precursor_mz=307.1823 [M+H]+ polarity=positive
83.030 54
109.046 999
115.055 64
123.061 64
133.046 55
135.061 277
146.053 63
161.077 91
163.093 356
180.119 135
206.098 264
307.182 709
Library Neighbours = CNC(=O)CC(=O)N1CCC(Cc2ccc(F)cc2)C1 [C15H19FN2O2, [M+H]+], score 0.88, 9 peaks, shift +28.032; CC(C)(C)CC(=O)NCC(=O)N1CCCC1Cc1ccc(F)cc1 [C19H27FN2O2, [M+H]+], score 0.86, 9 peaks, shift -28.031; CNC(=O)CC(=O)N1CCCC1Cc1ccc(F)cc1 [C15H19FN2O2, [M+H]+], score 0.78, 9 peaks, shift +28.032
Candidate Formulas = C19H27ClO (-0.1 ppm), C17H23FN2O2 (+2.2 ppm), C12H23F5N2O (+6.4 ppm), C12H26N4O3S (+8.0 ppm); 17 CHNOPSFCl formulas within 10 ppm
Formula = C17H23FN2O2
Fragments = 163.093 C11H12F+; 135.061 C9H8F+; 109.046 C7H6F+
Diagnostic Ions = 109.046 = fluorobenzyl
Smiles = O=C(NCC1CCCO1)N1CCC(Cc2ccc(F)cc2)C1
Instrument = Bruker timsTOF Pro 2
Collision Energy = stepped 20/40/60 eV
Ccs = 175.2
